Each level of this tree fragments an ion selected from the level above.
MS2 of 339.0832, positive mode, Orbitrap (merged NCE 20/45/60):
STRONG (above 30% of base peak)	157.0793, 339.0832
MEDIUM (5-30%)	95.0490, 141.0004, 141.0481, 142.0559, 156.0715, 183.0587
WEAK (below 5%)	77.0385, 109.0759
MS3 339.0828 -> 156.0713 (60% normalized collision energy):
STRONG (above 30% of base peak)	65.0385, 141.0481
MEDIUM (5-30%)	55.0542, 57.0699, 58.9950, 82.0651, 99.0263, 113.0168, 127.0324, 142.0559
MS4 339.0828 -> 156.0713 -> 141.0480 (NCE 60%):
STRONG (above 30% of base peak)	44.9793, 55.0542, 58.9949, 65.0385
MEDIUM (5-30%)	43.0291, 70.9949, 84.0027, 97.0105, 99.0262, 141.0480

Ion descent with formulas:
C15H19N2O3S2+ -(C8H7O3S)-> C7H12N2S+ -(CH3)-> C6H9N2S+
1. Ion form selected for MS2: [M+H]+
2. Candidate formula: C15H18N2O3S2
3. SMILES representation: S(=O)(=O)(CC(=O)Nc1nc(C(C)(C)C)cs1)c1ccccc1
